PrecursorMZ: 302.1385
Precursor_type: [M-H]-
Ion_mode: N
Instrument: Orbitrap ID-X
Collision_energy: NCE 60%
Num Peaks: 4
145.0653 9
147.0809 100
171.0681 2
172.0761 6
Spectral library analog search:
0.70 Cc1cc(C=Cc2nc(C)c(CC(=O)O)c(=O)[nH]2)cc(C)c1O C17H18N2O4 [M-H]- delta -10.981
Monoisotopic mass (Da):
303.1471
Which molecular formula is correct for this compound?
C17H21NO4
Annotated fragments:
172.0761 C11H10NO-, 147.0809 C10H11O-, 145.0653 C10H9O-
Anyone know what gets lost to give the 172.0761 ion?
C6H10O3
RDBE:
8
functional_groups:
carboxylic acid, amide, benzene ring, piperidine
Structure, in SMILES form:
Cc1cc2c(cc1C)OC(C(=O)N1CCCC(C(=O)O)C1)C2
